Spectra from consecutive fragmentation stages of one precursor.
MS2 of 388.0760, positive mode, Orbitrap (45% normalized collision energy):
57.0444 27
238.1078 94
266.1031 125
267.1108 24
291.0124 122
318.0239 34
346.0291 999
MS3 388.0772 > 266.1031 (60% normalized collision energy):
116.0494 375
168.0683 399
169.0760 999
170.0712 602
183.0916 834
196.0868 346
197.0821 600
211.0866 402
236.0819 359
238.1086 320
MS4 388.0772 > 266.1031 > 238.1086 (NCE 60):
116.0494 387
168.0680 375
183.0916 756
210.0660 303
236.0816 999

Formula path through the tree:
C17H19BrN5O+ -(C3H7Br)-> C14H12N5O+ -(CO)-> C13H12N5+
1. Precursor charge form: [M+H]+
2. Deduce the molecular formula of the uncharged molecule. C17H18BrN5O
3. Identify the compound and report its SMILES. O1CCn2cc(-c3nc(C)nn3C(C)C)nc2-c2ccc(Br)cc21
